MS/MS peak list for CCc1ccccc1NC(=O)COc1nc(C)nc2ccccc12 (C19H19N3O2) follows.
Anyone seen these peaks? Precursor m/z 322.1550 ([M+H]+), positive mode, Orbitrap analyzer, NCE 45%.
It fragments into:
| m/z | Relative [%] | assignment |
| :--- | :--- | :--- |
| 161.071 | 100 | C9H9N2O+ |
| 173.071 | 86 | C10H9N2O+ |
| 201.066 | 30 | C11H9N2O2+ |
| 134.096 | 9 | C9H12N+ |
| 134.060 | 8 | C8H8NO+ |
| 106.065 | 7 | C7H8N+ |
| 144.044 | 5 | C9H6NO+ |
| 322.155 | 4 | C19H20N3O2+ |
| 119.073 | 2 | C8H9N+ |
